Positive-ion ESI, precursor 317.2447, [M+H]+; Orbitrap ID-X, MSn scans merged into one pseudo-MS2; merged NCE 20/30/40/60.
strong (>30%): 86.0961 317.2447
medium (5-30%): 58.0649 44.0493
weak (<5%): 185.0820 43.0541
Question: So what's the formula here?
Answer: C17H28N6
Question: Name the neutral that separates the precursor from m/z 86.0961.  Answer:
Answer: C12H17N5
Question: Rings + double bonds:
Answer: 7
Question: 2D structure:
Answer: CCCN(C)Cc1nc2nc(C)cc(N3CCCCCC3)n2n1
Question: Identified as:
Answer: {[7-(AZEPAN-1-YL)-5-METHYL-[1,2,4]TRIAZOLO[1,5-A]PYRIMIDIN-2-YL]METHYL}(METHYL)PROPYLAMINE
